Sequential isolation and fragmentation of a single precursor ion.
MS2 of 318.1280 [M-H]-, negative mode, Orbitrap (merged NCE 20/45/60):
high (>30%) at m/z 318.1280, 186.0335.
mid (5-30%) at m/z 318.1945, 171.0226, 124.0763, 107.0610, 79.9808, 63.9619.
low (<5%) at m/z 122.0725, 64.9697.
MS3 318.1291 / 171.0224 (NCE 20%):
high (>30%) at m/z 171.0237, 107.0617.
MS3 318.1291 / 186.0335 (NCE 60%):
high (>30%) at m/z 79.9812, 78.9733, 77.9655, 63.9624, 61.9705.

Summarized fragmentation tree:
C16H20N3O2S-, minus C10H13N gives C6H7N2O2S-
C16H20N3O2S-, minus C10H12 gives C6H8N3O2S-
Formula: C16H21N3O2S. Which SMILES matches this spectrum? c1cccc(CCC(C)NS(=O)(=O)c2cnc(N)c(C)c2)c1.
